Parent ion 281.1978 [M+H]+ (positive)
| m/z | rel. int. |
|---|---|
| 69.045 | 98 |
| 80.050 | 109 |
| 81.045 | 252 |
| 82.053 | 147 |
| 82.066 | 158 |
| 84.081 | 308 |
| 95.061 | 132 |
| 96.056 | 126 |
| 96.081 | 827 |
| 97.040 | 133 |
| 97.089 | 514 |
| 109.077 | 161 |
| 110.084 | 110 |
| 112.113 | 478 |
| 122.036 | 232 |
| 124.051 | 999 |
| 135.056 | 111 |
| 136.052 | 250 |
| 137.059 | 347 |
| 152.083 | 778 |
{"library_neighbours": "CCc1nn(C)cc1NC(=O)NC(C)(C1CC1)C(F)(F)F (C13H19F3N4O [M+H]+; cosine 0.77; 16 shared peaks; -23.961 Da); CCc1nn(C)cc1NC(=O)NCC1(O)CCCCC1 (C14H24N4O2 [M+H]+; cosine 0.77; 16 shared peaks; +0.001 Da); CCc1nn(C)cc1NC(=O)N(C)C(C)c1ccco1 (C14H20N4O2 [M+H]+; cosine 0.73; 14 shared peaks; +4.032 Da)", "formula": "C14H24N4O2", "smiles": "CCc1nn(C)cc1NC(=O)N1CCCC1C(C)(C)O", "name": "N-(3-ethyl-1-methyl-1H-pyrazol-4-yl)-2-(2-hydroxypropan-2-yl)pyrrolidine-1-carboxamide", "instrument": "Bruker timsTOF Pro 2", "collision_energy": "60 eV", "ccs": "170.2"}
